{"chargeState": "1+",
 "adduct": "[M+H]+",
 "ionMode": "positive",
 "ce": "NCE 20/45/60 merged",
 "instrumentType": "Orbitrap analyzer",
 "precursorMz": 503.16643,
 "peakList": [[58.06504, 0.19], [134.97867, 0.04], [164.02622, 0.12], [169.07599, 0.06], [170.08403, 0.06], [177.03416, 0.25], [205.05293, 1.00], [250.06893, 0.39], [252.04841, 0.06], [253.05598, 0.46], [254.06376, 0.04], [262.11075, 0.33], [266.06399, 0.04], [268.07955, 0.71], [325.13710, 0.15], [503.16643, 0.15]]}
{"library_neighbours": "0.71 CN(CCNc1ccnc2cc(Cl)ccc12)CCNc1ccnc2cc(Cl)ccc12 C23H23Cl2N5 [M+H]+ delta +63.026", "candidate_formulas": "C28H27ClN4OS (-0.5 ppm), C20H29Cl2FN8S (-1.1 ppm), C13H25ClF6N10S (+2.9 ppm), C23H35O6PS2 (-4.2 ppm); 221 CHNOPSFCl formulas within 5 ppm", "formula": "C28H27ClN4OS", "fragments": "268.07955 C16H14NOS+; 250.06893 C16H12NS+; 205.05293 C11H10ClN2+", "groups": "tertiary amine, aniline nitrogen, benzene ring, pyridine, aryl chloride", "smiles": "Cc1ccc(NCCN(C)CCNc2ccnc3cc(Cl)ccc23)c2c(=O)c3ccccc3sc12"}
